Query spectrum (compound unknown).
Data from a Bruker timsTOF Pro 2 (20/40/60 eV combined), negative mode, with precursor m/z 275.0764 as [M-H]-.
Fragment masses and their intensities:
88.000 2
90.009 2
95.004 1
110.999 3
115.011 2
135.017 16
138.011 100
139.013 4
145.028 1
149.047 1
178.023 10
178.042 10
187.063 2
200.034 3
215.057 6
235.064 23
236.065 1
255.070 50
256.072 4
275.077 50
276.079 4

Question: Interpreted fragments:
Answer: 255.070 C10H9F2N4O2-, 235.064 C10H8FN4O2-, 178.023 C5H3F3N3O-, 138.011 C5HFN3O-, 135.017 C4H2F3N2-
Question: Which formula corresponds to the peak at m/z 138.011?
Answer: C5HFN3O-
Question: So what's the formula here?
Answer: C10H11F3N4O2
Question: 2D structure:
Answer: CN1CC(NC(=O)c2nc[nH]c2C(F)(F)F)CC1=O
